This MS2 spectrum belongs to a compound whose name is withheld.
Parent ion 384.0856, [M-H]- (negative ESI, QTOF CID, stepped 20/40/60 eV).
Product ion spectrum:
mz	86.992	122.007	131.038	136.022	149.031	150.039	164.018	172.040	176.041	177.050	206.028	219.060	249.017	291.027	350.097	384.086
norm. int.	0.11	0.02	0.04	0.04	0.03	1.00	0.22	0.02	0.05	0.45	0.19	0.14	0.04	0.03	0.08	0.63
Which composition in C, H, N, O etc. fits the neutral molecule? C19H19N3O2S2. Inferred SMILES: O=C(CSCc1nc2sc3c(c2c(=O)[nH]1)CCCC3)Nc1ccccc1.
